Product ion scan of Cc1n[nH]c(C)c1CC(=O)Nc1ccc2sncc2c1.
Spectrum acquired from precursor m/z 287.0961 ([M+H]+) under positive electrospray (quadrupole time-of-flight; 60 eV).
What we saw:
intense (> 30 %) at m/z 109.0764.
moderate (5–30 %) at m/z 68.0498	118.0529	151.0325	80.0499.
faint (≤ 5 %) at m/z 69.0575	82.0653	124.0221.
Collision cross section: 177.7
